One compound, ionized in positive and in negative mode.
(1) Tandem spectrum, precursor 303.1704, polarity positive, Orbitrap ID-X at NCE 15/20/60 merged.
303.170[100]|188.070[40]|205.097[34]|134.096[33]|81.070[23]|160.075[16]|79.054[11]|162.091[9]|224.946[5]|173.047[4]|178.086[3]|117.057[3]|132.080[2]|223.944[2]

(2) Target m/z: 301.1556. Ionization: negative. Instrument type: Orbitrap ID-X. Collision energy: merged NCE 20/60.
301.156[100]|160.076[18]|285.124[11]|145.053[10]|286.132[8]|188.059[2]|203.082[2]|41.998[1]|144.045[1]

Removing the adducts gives 302.1631 from 303.1704 as [M+H]+; 302.1629 from 301.1556 as [M-H]-.
Formula	C17H22N2O3
Fragments	from the [M+H]+ precursor, 205.097 C11H13N2O2+, 188.070 C11H10NO2+, 160.075 C10H10NO+, 134.096 C9H12N+, 81.070 C6H9+
Smiles	CC1(C)C(=O)Nc2ccc(C(=O)NC3CCC(O)CC3)cc21
